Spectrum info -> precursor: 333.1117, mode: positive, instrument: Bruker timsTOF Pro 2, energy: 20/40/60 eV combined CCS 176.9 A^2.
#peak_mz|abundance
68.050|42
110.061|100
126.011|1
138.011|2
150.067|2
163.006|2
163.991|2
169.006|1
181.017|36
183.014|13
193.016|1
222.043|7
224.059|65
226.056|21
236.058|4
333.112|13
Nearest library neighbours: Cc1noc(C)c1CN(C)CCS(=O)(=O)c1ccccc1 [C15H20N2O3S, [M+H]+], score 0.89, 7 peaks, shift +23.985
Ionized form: [M+H]+
Which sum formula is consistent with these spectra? C16H17ClN4O2
MS2 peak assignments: 224.059 C10H11ClN3O+; 222.043 C10H9ClN3O+; 181.017 C8H6ClN2O+; 110.061 C6H8NO+; 68.050 C4H6N+
Connectivity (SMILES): Cc1noc(C)c1CN(C)Cc1nc2ccc(Cl)cc2c(=O)[nH]1
What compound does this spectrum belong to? 6-chloro-2-({[(3,5-dimethyl-1,2-oxazol-4-yl)methyl](methyl)amino}methyl)-3,4-dihydroquinazolin-4-one
